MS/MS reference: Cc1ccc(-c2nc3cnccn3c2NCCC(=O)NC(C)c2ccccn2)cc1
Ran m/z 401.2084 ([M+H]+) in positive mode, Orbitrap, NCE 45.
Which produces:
97.0393,5.2
106.0396,9.3
106.0648,40.6
123.0913,7.9
124.0500,2.3
132.0804,2.6
162.0659,3.8
177.1020,2.1
184.0754,3.8
196.0867,32.8
198.1022,100.0
204.1130,3.4
222.0895,2.7
224.1058,4.7
225.1135,4.4
237.1133,79.1
251.0925,2.7
279.1241,5.6
401.2088,2.2
